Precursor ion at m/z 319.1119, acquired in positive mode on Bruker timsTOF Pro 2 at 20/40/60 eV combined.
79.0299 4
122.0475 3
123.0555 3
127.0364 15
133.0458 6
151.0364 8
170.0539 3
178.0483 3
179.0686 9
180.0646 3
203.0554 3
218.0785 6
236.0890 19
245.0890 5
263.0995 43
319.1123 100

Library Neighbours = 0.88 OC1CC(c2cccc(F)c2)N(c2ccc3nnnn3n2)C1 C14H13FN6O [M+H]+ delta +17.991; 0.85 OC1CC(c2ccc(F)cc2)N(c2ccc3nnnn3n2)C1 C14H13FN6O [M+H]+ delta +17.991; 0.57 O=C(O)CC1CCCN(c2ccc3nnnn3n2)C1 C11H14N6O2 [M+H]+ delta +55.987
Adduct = [M+H]+
Neutral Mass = 318.1041
Formula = C14H12F2N6O
Fragments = 179.0686 C6H7N6O+
Smiles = OC1CC(c2cc(F)ccc2F)N(c2ccc3nnnn3n2)C1
Name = 5-(2,5-difluorophenyl)-1-{[1,2,3,4]tetrazolo[1,5-b]pyridazin-6-yl}pyrrolidin-3-ol
